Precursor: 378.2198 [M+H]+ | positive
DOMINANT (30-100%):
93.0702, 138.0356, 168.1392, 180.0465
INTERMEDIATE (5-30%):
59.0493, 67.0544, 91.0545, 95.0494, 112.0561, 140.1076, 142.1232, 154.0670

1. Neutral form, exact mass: 377.2115
2. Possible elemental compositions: C10H29F2N9O2S (-2.1 ppm), C20H28FN3O3 (+2.8 ppm), C18H25F2N7 (-3.8 ppm); 25 CHNOPSFCl formulas within 5 ppm
3. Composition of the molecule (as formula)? C20H28FN3O3
4. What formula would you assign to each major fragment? 180.0465 C9H7FNO2+; 168.1392 C10H18NO+; 138.0356 C7H5FNO+; 93.0702 C7H9+; 91.0545 C7H7+
5. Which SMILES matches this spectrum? COCCN1C2CCC1CC(N(C)C(=O)c1ccc(NC(C)=O)c(F)c1)C2
6. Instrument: Orbitrap ID-X
7. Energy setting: NCE 60%
